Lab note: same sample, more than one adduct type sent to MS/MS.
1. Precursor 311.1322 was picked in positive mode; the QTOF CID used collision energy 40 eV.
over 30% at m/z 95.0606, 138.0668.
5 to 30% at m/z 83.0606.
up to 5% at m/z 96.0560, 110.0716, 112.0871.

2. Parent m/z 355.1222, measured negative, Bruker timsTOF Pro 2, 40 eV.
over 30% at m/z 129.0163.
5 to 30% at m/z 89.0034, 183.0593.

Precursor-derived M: 310.1249 from 311.1322 as [M+H]+, 310.1240 from 355.1222 as [M+HCOO]-.
FORMULA	C14H16F2N4O2
FRAGMENTS	from the [M+HCOO]- precursor, 129.0163 C6H3F2O-; 89.0034 C6HO-
SMILES	Cn1cc(CNC(=O)NCCOc2ccc(F)c(F)c2)cn1
